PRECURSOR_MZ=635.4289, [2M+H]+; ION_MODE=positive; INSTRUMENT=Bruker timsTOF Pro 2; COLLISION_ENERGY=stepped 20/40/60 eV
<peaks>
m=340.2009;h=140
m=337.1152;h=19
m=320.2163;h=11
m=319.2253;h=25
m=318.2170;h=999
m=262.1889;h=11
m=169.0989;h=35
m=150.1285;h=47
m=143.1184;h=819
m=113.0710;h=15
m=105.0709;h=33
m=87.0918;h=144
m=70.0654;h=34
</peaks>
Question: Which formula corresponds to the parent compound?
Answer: C18H27N3O2
Question: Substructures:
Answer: amide, urea, benzene ring, pyrrolidine
Question: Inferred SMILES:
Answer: N1(C(=O)CC)CCC(NC(=O)NCCCc2ccccc2C)C1
Question: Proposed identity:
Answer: 1-[3-(2-methylphenyl)propyl]-3-(1-propanoylpyrrolidin-3-yl)urea
